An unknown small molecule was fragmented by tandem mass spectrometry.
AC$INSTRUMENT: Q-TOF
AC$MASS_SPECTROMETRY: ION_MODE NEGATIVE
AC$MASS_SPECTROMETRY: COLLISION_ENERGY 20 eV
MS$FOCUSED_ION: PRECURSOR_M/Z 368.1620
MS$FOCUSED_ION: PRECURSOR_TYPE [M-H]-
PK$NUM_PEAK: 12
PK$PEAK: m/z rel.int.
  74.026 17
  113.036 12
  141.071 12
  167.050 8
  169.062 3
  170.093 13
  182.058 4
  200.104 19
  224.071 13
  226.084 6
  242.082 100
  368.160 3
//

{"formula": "C20H23N3O4", "groups": "amide, benzene ring, morpholine", "smiles": "C1COCC(C(=O)NC)N1C(=O)CNC(=O)Cc1cccc2ccccc12", "name": "N-methyl-4-{2-[2-(naphthalen-1-yl)acetamido]acetyl}morpholine-3-carboxamide"}
